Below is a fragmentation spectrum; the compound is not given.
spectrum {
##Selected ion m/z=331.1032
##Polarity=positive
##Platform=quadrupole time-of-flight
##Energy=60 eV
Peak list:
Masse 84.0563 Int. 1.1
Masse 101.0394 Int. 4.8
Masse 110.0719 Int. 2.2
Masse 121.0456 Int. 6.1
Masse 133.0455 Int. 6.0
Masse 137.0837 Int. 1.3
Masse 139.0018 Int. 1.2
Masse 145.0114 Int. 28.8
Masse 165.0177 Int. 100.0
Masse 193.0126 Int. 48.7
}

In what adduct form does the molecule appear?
[M+H]+
Which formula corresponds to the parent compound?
C16H15FN4OS
Moieties:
amide; benzene ring; thiophene; aryl fluoride
Best-matching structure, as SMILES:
c1(C)nnc2n1CCN(C(=O)c1sc3cccc(F)c3c1C)C2
